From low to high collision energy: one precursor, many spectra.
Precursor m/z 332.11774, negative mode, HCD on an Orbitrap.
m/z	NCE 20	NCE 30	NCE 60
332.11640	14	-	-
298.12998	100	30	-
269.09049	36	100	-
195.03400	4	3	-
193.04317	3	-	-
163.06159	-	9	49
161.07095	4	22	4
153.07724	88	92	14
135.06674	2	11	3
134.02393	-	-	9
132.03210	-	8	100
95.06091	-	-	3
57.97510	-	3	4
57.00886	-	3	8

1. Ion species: [M-H]-
2. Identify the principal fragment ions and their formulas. 153.07724 C6H9N4O-; 135.06674 C6H7N4-
3. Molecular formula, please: C15H19N5O2S
4. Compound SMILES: CCOc1ccc(NC(=S)NNC(=O)c2cc(C)n(C)n2)cc1
